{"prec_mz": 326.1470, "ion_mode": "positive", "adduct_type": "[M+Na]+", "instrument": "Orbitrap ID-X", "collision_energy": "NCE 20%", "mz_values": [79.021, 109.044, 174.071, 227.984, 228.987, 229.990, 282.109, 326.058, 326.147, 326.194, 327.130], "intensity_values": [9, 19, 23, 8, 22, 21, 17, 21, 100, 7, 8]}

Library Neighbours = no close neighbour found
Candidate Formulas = C16H21N3O3 (-1.7 ppm), C10H22N7O2P (+1.7 ppm), C11H24F3N3OS (-4.7 ppm); 12 CHNOPSFCl formulas within 5 ppm
Formula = C16H21N3O3
Rdbe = 8
